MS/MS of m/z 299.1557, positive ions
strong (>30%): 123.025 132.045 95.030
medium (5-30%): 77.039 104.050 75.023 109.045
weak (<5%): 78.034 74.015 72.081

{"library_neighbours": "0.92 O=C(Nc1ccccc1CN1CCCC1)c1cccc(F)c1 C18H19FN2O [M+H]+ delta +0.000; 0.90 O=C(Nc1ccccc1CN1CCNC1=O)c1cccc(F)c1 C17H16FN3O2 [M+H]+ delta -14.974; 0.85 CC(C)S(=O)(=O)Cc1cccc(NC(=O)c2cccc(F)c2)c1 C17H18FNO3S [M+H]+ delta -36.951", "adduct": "[M+H]+", "formula": "C18H19FN2O", "smiles": "O=C(Nc1ccccc1CN1CCCC1)c1ccccc1F", "instrument": "Bruker timsTOF Pro 2", "collision_energy": "60 eV", "ccs": "166.9"}
